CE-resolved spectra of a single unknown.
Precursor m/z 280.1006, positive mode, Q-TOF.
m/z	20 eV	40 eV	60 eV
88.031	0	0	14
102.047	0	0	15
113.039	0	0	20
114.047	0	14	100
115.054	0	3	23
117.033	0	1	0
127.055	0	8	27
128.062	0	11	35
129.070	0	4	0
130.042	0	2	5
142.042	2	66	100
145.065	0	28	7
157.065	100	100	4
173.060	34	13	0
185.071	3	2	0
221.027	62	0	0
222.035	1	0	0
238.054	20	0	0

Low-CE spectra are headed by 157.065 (C11H9O+); high-CE spectra are headed by 142.042 (C10H6O+).
{"adduct": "[M+H]+", "fragments": "238.054 C11H12NO3S+; 221.027 C11H9O3S+; 157.065 C11H9O+; 145.065 C10H9O+; 142.042 C10H6O+; 128.062 C10H8+; 127.055 C10H7+; 114.047 C9H6+", "formula": "C14H17NO3S", "smiles": "c1(OC)ccc2cc(S(=O)(=O)NC(C)C)ccc2c1"}
